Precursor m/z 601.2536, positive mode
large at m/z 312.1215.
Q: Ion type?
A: [2M+Na]+
Q: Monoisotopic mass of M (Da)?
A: 289.1314
Q: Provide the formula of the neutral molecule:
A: C16H19NO4
Q: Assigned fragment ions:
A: 312.1215 C16H19NNaO4+
Q: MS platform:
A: Bruker timsTOF Pro 2
Q: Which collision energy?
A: 20/40/60 eV combined
Q: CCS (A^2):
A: 234.2
